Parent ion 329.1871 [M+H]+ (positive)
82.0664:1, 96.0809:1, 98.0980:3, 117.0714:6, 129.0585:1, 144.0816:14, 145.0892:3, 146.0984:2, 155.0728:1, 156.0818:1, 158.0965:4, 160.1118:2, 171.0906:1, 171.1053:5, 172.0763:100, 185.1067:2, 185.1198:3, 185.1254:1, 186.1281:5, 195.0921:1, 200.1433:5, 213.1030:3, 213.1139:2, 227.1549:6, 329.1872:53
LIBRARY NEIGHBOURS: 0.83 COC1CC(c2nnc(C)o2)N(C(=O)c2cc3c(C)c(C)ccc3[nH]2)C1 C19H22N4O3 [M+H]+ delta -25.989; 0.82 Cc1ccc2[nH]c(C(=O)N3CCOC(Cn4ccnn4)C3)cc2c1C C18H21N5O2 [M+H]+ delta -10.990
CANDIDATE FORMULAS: C16H31ClF2S (-1.5 ppm), C10H26FN6O3P (+3.1 ppm), C19H24N2O3 (+3.4 ppm), C19H27ClF2 (+8.8 ppm); 37 CHNOPSFCl formulas within 10 ppm
FORMULA: C19H24N2O3
SMILES: C1OCC2C1OC(C)(C)CN2C(=O)c1cc2c(CC)cccc2[nH]1
NAME: rac-2-[(4aR,7aS)-2,2-dimethyl-hexahydro-2H-furo[3,4-b][1,4]oxazine-4-carbonyl]-4-ethyl-1H-indole
INSTRUMENT: Bruker timsTOF Pro 2
COLLISION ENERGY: 40 eV
